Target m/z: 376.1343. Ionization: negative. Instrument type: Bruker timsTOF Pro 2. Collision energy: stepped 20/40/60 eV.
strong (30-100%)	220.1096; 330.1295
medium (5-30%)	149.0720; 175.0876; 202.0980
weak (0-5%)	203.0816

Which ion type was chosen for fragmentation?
[M+HCOO]-
Empirical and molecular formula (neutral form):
C17H21N3O2S
Molecular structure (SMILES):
Cc1ccc(NC(C)C(=O)NCCc2cccs2)cc1C(N)=O
Chemical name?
2-methyl-5-[(1-{[2-(thiophen-2-yl)ethyl]carbamoyl}ethyl)amino]benzamide
